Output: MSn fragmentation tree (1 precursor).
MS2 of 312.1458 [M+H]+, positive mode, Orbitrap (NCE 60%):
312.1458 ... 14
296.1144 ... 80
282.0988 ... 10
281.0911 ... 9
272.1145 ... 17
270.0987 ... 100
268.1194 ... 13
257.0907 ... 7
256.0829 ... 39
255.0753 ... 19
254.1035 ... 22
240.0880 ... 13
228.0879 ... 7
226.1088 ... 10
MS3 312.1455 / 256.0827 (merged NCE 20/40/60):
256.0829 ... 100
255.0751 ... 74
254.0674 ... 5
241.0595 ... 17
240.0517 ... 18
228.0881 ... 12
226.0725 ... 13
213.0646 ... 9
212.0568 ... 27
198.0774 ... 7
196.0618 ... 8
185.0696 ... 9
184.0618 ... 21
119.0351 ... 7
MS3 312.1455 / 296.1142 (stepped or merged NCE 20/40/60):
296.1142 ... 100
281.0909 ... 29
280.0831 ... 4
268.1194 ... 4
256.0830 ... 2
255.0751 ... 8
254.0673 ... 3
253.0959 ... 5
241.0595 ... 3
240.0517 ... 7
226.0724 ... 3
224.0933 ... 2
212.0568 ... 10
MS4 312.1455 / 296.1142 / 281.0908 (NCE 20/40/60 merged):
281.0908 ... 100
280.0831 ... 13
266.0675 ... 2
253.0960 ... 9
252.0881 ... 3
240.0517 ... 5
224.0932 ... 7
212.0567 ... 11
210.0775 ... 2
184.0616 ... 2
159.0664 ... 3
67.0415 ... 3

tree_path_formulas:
C16H18N5O2+, minus C4H8 gives C12H10N5O2+
C16H18N5O2+, minus CH4 gives C15H14N5O2+, minus CH3 gives C14H11N5O2+
MolecularFormula: C16H17N5O2. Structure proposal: n1(C2CC2)cnc2c(Nc3cc(OC)cc(OC)c3)ncnc21.
